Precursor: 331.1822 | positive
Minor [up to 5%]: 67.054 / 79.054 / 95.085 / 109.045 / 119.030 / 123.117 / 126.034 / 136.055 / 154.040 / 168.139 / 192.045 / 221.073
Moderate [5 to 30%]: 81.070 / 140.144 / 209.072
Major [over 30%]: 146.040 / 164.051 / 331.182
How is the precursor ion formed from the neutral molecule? [M+H]+
Anyone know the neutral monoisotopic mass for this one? 330.1744
Which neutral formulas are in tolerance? C10H25F2N6O2P (+1.4 ppm), C19H23FN2O2 (+1.7 ppm), C14H24ClFN6 (+4.3 ppm); 37 CHNOPSFCl formulas within 10 ppm
Which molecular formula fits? C19H23FN2O2
Which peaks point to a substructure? 109.045 = fluorobenzyl
Groups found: amide, lactam, benzene ring, piperidine, aryl fluoride
Canonical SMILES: O=C1CC(C(=O)N2CCCC3CCCCC32)c2ccc(F)cc2N1
Can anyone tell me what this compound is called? 4-(decahydroquinoline-1-carbonyl)-7-fluoro-1,2,3,4-tetrahydroquinolin-2-one
Instrument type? Bruker timsTOF Pro 2
Energy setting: 20/40/60 eV combined
Collision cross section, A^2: 177.4
